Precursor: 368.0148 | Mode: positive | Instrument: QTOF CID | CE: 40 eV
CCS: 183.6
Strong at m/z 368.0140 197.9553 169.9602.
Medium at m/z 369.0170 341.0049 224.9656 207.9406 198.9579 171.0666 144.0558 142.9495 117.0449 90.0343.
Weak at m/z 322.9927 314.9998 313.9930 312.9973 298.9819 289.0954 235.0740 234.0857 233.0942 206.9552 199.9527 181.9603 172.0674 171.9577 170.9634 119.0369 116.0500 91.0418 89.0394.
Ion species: [M+H]+. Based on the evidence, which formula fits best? C16H10BrN5O. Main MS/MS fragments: 224.9656 C8H6BrN2O+, 207.9406 C8H3BrNO+, 144.0558 C8H6N3+, 117.0449 C7H5N2+. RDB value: 14. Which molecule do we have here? 6-bromo-4-[4-(1H-1,2,4-triazol-1-yl)phenoxy]quinazoline. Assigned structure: Brc1ccc2ncnc(Oc3ccc(-n4cncn4)cc3)c2c1.
